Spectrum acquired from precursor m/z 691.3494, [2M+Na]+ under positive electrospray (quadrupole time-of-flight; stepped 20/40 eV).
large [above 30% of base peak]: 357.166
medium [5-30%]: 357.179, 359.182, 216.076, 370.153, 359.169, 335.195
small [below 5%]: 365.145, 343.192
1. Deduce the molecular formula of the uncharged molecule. C20H22N4O
2. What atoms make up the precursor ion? C40H44N8NaO2+
